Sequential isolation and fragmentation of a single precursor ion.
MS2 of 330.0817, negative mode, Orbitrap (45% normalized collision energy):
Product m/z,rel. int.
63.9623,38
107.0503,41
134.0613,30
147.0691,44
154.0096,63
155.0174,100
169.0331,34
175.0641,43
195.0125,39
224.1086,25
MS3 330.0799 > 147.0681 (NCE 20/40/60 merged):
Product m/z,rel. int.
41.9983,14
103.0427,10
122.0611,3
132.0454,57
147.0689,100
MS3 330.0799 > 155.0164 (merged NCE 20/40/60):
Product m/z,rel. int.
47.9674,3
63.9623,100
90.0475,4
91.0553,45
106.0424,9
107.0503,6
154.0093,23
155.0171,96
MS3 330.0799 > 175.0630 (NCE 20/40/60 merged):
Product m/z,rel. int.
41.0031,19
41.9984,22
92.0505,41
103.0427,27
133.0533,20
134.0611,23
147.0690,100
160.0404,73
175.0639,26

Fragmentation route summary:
C17H16NO4S- -(C8H7O3S)-> C9H9NO-
C17H16NO4S- -(C10H9NO2)-> C7H7O2S-
C17H16NO4S- -(C7H7O2S)-> C10H9NO2-
{"adduct": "[M-H]-", "formula": "C17H17NO4S", "smiles": "CC(=O)Nc1ccc(C(=O)CS(=O)(=O)c2ccc(C)cc2)cc1", "name": "N-(4-{2-[(4-methylphenyl)sulfonyl]acetyl}phenyl)acetamide"}
